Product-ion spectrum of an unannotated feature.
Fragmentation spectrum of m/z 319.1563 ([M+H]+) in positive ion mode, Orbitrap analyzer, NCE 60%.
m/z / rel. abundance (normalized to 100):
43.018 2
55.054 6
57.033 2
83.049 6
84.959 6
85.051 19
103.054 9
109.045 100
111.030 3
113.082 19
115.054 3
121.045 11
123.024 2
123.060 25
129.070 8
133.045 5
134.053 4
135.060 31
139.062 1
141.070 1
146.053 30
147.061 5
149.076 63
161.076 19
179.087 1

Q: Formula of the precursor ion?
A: C16H20FN4O2+
Q: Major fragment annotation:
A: 149.076 C10H10F+; 135.060 C9H8F+; 109.045 C7H6F+
Q: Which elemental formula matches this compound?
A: C16H19FN4O2
Q: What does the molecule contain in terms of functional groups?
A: amide, benzene ring, aryl fluoride
Q: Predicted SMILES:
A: CCn1cnnc1NC(=O)C1(c2cccc(F)c2)CCOCC1
